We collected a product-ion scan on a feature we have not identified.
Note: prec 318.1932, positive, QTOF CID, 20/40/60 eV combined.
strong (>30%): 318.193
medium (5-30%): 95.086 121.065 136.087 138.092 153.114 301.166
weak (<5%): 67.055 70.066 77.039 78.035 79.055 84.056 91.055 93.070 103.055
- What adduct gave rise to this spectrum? [M+H]+
- Elemental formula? C16H23N5O2
- Structural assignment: Cc1nc(C2CCCN2C(=O)C23CCCCC2NC(=O)C3)n[nH]1
